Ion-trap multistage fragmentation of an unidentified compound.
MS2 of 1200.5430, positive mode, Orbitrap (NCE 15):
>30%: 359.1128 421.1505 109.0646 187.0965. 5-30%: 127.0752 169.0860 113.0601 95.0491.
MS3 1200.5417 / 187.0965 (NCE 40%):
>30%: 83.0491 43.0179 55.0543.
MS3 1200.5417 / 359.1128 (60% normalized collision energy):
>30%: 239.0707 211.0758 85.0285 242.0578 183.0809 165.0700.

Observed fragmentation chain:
C57H86NO26+, minus C48H71NO22 gives C9H15O4+
How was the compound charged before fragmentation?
[M+NH4]+
Give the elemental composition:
C57H82O26
Library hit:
chromomycin a3
Structure, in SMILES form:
COC(C(=O)C(O)C(C)O)C1Cc2cc3cc(OC4CC(OC5CC(O)C(OC)C(C)O5)C(OC(C)=O)C(C)O4)c(C)c(O)c3c(O)c2C(=O)C1OC1CC(OC2CC(OC3CC(C)(O)C(OC(C)=O)C(C)O3)C(O)C(C)O2)C(O)C(C)O1
